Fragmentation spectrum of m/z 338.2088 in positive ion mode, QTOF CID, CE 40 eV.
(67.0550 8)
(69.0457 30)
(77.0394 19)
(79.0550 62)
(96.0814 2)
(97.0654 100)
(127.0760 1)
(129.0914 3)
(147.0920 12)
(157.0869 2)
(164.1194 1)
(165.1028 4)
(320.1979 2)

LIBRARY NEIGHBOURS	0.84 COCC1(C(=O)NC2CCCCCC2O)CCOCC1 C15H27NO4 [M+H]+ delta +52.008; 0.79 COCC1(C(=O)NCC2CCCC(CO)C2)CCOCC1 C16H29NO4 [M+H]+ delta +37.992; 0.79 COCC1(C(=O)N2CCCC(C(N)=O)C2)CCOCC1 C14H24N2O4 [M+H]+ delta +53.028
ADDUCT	[M+H]+
FORMULA	C17H27N3O4
FRAGMENTS	165.1028 C9H13N2O+, 147.0920 C9H11N2+, 97.0654 C6H9O+, 79.0550 C6H7+, 77.0394 C6H5+, 69.0457 C3H5N2+, 67.0550 C5H7+
GROUPS	amide, alcohol, methoxy, pyrazole
SMILES	COCC1(C(=O)NC2CC(Cn3cccn3)CC2O)CCOCC1
